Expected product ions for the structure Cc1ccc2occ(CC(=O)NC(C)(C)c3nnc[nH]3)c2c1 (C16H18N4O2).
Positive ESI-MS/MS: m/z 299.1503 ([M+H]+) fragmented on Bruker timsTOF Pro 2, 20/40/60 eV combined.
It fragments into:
- W up to 5%: 91.054 115.055 173.060 299.150
- M 5 to 30%: 82.040 145.065 190.087
- S over 30%: 110.072
CCS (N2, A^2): 169.7
